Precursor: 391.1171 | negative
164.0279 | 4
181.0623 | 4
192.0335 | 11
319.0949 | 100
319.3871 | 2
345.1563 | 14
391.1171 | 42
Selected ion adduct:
[M-H]-
Elemental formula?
C18H21ClN4O4
Notes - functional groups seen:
carboxylic acid, amide, benzene ring, aryl chloride
Any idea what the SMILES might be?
Cc1c(C(=O)N(CCC(=O)O)C2CCOCC2)nnn1-c1ccccc1Cl
Which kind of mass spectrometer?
Bruker timsTOF Pro 2
Which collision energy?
20 eV
Collision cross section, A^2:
200.2
